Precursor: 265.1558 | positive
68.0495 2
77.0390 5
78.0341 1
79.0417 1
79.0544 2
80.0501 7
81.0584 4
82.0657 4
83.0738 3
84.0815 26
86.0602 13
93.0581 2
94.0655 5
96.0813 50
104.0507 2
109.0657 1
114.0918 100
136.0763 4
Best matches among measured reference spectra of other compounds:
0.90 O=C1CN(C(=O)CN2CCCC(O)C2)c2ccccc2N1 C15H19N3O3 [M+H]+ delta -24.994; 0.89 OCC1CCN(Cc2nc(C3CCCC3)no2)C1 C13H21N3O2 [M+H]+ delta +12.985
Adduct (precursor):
[M+H]+
Possible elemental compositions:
C7H20N8OS (+1.7 ppm), C12H25O4P (-2.0 ppm), C14H20N2O3 (+4.3 ppm), C14H20F4 (-6.0 ppm), C9H21ClN6O (+7.5 ppm); 12 CHNOPSFCl formulas within 10 ppm
Molecular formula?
C14H20N2O3
Which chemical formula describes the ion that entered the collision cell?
C14H21N2O3+
Annotated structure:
N1(CC(=O)Nc2cccc(OC)c2)CCCC(O)C1
Instrument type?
Bruker timsTOF Pro 2
Which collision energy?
60 eV
CCS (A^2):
166.0
